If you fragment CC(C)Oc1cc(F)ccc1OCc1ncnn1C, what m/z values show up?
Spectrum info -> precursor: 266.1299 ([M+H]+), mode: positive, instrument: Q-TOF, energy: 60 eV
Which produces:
* m/z = 92.0502; I = 2
* m/z = 95.0297; I = 3
* m/z = 96.0562; I = 100
* m/z = 97.0636; I = 28
* m/z = 98.0716; I = 12
* m/z = 124.0876; I = 6
* m/z = 128.0277; I = 5
* m/z = 141.0355; I = 3
* m/z = 148.0874; I = 3
